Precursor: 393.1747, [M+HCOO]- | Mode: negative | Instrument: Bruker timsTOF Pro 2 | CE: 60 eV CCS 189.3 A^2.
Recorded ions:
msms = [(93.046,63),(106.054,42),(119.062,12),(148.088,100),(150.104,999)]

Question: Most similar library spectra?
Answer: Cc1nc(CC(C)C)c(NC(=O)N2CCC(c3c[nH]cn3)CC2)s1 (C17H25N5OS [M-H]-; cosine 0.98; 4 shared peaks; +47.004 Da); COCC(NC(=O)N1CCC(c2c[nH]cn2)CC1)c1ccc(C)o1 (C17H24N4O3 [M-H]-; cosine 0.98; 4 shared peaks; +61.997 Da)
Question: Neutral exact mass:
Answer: 348.1762
Question: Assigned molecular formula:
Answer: C18H22F2N4O
Question: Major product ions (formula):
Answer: 150.104 C8H12N3-, 148.088 C8H10N3-, 106.054 C6H6N2-, 93.046 C5H5N2-
Question: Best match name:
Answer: N-[2-(2,4-difluorophenyl)propyl]-4-(1H-imidazol-4-yl)piperidine-1-carboxamide
Question: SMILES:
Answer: CC(CNC(=O)N1CCC(c2c[nH]cn2)CC1)c1ccc(F)cc1F
